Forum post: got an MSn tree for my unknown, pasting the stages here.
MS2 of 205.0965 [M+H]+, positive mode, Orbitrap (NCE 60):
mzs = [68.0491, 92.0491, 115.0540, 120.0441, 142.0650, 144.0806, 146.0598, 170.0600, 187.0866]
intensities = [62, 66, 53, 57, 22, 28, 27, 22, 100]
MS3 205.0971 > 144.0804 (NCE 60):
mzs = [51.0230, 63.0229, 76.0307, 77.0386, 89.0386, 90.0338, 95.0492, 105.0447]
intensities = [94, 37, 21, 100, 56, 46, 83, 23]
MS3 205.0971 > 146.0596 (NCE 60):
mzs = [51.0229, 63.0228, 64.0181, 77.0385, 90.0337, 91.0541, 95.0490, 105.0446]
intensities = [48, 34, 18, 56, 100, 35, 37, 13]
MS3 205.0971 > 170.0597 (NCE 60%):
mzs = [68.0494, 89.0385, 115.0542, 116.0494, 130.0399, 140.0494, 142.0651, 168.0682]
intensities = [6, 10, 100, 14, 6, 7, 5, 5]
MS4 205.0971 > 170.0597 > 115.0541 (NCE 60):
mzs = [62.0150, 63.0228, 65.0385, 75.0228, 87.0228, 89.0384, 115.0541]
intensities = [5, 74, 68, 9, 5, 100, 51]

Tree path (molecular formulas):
C11H13N2O2+ -(CH3NO2)-> C10H10N+
C11H13N2O2+ -(C2H5NO)-> C9H8NO+
C11H13N2O2+ -(H5NO)-> C11H8NO+ -(C2HNO)-> C9H7+
Question: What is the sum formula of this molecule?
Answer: C11H12N2O2
Question: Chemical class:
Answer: Organoheterocyclic compounds / Diazanaphthalenes
Question: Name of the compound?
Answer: Pegamine
Question: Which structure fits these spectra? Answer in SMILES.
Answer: OCCCc1nc(O)c2ccccc2n1
